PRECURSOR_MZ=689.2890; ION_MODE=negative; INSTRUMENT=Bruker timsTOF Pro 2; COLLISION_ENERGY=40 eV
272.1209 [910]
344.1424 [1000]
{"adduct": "[2M-H]-", "formula": "C18H20FN3O3", "smiles": "Cc1nn(CCC(=O)O)c(C)c1NC(=O)C1CCc2cc(F)ccc21"}
